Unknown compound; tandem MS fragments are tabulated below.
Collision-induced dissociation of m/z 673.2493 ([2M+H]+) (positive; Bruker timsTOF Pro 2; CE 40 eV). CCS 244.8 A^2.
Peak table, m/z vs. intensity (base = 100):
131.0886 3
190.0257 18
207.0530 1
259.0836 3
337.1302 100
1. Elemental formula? C18H16N4O3
2. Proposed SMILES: O=C(c1cnc2[nH]c(=O)[nH]c(=O)c2c1)N1CCCC1c1ccccc1
3. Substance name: 6-(2-phenylpyrrolidine-1-carbonyl)-1H,2H,3H,4H-pyrido[2,3-d]pyrimidine-2,4-dione
